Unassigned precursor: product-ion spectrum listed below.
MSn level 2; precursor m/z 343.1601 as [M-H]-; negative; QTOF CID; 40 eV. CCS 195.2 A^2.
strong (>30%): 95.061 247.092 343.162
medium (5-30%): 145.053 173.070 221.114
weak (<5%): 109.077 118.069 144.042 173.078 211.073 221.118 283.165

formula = C18H24N4OS
smiles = Cc1ccc(CN2CCSCC2)cc1NC(=O)c1cnn(C)c1C
name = 1,5-dimethyl-N-{2-methyl-5-[(thiomorpholin-4-yl)methyl]phenyl}-1H-pyrazole-4-carboxamide
